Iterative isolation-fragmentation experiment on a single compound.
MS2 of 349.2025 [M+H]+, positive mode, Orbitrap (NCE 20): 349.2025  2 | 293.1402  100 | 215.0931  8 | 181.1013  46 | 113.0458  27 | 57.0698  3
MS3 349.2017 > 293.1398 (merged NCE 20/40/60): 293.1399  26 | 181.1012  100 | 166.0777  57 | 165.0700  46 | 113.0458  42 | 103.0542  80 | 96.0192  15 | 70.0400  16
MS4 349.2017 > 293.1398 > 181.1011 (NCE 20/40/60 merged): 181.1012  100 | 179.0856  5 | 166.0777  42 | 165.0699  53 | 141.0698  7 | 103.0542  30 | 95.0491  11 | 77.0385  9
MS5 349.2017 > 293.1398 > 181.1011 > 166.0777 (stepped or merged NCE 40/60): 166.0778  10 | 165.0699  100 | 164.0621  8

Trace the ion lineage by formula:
C21H25N4O+ -(C4H8)-> C17H17N4O+ -(C3H4N4O)-> C14H13+ -(CH3)-> C13H10+
FORMULA: C21H24N4O
SMILES: c1cccc(C(CNC(=O)c2ncn(C(C)(C)C)n2)c2ccccc2)c1
